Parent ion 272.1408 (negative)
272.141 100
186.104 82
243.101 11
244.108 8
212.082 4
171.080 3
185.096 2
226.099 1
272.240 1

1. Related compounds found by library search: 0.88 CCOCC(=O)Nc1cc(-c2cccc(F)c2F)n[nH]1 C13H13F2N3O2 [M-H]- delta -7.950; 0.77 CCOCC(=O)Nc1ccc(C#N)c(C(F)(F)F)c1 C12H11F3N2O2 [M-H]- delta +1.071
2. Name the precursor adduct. [M-H]-
3. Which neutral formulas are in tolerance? C15H19N3O2 (+1.3 ppm), C10H22F3N3S (-2.1 ppm), C13H24NO3P (-4.8 ppm); 12 CHNOPSFCl formulas within 10 ppm
4. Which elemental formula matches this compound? C15H19N3O2
5. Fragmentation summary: 244.108 C13H14N3O2-, 243.101 C13H13N3O2-, 212.082 C12H10N3O-, 186.104 C11H12N3-
6. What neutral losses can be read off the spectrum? C2H4 (ethylene) to 244.108
7. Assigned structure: CCOCC(=O)Nc1cc(-c2cccc(C)c2C)n[nH]1
8. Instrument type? Bruker timsTOF Pro 2
9. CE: 20/40/60 eV combined
10. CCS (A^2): 173.1
